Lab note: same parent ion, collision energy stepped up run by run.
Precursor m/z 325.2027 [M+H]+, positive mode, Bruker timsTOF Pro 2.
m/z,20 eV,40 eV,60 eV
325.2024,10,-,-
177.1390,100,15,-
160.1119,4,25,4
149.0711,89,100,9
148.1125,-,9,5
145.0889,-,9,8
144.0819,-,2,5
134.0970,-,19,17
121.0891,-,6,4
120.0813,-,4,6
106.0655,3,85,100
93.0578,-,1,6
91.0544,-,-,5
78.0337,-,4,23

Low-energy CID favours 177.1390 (C11H17N2+), whereas high-energy CID favours 106.0655 (C7H8N+).
fragments	177.1390 C11H17N2+; 160.1119 C11H14N+; 149.0711 C8H9N2O+; 134.0970 C9H12N+; 106.0655 C7H8N+; 78.0337 C5H4N+
formula	C19H24N4O
smiles	CC1CN(C)c2ccccc2CN1C(=O)NCCc1ccccn1
